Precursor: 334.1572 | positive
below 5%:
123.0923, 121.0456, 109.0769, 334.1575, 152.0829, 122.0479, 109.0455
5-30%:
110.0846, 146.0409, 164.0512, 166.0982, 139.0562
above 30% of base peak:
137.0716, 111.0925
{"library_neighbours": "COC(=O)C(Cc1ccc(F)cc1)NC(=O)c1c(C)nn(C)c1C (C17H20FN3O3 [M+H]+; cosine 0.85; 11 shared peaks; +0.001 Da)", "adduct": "[M+H]+", "formula": "C17H20FN3O3", "smiles": "COC(=O)C(CNC(=O)c1c(C)nn(C)c1C)c1ccc(F)cc1", "instrument": "Bruker timsTOF Pro 2", "collision_energy": "40 eV", "ccs": "180.7"}
